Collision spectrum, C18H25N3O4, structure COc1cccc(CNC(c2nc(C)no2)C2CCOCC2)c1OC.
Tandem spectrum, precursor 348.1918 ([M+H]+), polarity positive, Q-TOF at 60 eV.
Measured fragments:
136.0527	100
135.0449	69
91.0547	41
77.0390	4
Collision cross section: 181.3
